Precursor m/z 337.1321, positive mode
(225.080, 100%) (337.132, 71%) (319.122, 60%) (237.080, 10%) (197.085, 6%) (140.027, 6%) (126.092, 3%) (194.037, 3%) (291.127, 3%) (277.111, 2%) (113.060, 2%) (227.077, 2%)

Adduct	[M+H]+
Candidate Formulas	C17H21ClN2O3 (+2.2 ppm), C13H14F2N8O (-3.1 ppm), C11H22ClN6O2P (+5.3 ppm), C10H15F3N8O2 (-6.5 ppm); 66 CHNOPSFCl formulas within 10 ppm
Formula	C17H21ClN2O3
Precursor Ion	C17H22ClN2O3+
Fragments	319.122 C17H20ClN2O2+, 237.080 C12H14ClN2O+, 225.080 C11H14ClN2O+, 197.085 C10H14ClN2+, 194.037 C10H9ClNO+, 140.027 C7H7ClN+, 126.092 C7H12NO+
Smiles	CN(CC1(CC(=O)O)CC1)C1CCN(c2ccccc2Cl)C1=O
Instrument	Bruker timsTOF Pro 2
Collision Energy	20 eV
Ccs	174.4
